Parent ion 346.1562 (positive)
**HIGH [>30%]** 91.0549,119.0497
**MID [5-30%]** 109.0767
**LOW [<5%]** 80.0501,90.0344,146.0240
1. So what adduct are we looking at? [M+H]+
2. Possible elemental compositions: C13H21ClFN7O (+2.6 ppm), C21H19N3O2 (+3.5 ppm), C13H24ClN7S (-3.8 ppm), C13H26F2NO5P (-7.9 ppm); 58 CHNOPSFCl formulas within 10 ppm
3. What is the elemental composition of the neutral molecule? C21H19N3O2
4. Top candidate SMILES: Cc1ccccc1C(=O)Nc1ccccc1C(=O)NCc1cccnc1
5. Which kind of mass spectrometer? Bruker timsTOF Pro 2
6. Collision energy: 60 eV
7. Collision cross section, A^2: 174.3
